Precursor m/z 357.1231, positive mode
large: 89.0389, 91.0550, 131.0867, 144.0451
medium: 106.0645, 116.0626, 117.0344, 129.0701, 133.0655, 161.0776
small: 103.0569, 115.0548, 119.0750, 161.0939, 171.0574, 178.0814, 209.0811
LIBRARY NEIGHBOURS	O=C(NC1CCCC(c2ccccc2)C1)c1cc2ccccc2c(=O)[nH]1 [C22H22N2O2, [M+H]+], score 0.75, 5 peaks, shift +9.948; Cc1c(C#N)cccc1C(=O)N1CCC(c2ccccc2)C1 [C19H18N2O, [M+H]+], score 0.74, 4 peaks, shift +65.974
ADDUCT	[M+Na]+
NEUTRAL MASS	334.1317
CANDIDATE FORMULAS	C12H23ClN6OS (-1.1 ppm), C20H18N2O3 (+6.4 ppm), C8H18F4N8S (+8.2 ppm); 64 CHNOPSFCl formulas within 10 ppm
FORMULA	C20H18N2O3
SMILES	CC(OC(=O)c1nc(-c2ccccc2)oc1C1CC1)c1ccccn1
INSTRUMENT	Bruker timsTOF Pro 2
COLLISION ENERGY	60 eV
CCS	189.0
